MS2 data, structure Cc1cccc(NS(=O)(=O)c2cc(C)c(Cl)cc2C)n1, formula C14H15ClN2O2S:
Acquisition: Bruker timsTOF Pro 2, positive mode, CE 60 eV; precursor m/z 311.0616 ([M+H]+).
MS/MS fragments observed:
    m=77.038 i=12
    m=80.049 i=100
    m=81.057 i=63
    m=91.042 i=5
    m=92.050 i=8
    m=93.058 i=7
    m=103.054 i=15
    m=108.068 i=34
    m=121.012 i=5
    m=139.032 i=5
    m=146.006 i=6
    m=188.039 i=5
    m=201.048 i=9
    m=207.005 i=17
    m=221.021 i=27
CCS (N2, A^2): 168.7
